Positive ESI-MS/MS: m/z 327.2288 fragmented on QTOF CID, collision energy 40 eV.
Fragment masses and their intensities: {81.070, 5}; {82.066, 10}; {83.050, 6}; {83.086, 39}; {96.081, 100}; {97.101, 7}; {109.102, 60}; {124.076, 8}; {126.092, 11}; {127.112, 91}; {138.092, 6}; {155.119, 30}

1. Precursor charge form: [M+H]+
2. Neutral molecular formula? C17H30N2O4
3. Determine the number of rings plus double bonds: 4
4. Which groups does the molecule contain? amide, alcohol, piperidine
5. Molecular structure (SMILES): CNC(=O)CC1(O)CCCN(C(=O)C(C)(C)C2CCOCC2)C1
